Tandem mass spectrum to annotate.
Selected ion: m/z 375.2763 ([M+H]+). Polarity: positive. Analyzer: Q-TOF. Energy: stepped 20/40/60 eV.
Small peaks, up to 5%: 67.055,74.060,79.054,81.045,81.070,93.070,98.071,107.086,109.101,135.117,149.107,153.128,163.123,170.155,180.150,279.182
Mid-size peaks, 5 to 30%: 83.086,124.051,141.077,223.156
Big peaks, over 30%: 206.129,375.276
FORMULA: C21H34N4O2
SMILES: Cn1cc(NC(=O)NC2CCOC3(CCCCC3)C2)c(C2CCCCC2)n1
